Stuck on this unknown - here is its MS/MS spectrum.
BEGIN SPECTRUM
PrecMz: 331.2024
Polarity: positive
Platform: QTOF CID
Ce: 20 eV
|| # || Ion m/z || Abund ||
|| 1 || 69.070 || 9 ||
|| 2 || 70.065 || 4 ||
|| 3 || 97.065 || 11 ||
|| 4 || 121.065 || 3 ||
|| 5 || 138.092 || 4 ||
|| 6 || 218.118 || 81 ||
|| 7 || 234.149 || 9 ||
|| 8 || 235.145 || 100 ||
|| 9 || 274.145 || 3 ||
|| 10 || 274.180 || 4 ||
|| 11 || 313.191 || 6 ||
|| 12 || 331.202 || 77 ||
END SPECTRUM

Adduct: [M+H]+
Precursor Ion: C19H27N2O3+
Fragments: 235.145 C13H19N2O2+; 218.118 C13H16NO2+; 97.065 C6H9O+
Formula: C19H26N2O3
Groups: amide; benzene ring
Smiles: CC1CC(C(=O)NCCc2ccc(OCC(=O)NC3CC3)cc2)C1
